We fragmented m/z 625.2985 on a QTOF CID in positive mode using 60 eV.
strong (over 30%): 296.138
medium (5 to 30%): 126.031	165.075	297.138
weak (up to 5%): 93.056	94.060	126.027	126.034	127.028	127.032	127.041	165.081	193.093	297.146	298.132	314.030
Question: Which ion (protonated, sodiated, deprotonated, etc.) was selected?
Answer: [2M+Na]+
Question: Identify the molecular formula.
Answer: C15H19N5O2
Question: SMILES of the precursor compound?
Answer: CC1CN(C(=O)Cn2nnc(-c3ccccc3)n2)CC(C)O1
